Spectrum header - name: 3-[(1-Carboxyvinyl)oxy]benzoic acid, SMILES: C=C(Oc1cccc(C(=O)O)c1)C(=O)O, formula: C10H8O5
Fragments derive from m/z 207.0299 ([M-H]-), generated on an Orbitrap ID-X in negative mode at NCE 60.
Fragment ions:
93.034, 1.00 C6H5O-
87.008, 0.21 C3H3O3-
43.019, 0.08 C2H3O-
65.039, 0.06 C5H5-
41.003, 0.05 C2HO-
59.013, 0.04 C2H3O2-
135.045, 0.02 C8H7O2-
